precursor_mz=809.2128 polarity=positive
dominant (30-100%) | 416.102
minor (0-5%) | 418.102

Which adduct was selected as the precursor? [2M+Na]+. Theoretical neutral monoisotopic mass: 393.1107. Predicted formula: C16H19N5O5S. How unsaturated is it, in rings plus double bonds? 10. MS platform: Bruker timsTOF Pro 2. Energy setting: 40 eV. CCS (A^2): 270.0.
